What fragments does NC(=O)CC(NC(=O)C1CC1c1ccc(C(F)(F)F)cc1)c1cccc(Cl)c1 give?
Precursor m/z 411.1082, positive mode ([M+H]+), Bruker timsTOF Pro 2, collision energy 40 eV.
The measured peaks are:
MZ  intensity  annotation
213.053  1.000  C11H8F3O+
140.027  0.922  C7H7ClN+
165.011  0.656  C9H6ClO+
127.055  0.363  C10H7+
193.046  0.359  C11H7F2O+
137.016  0.158
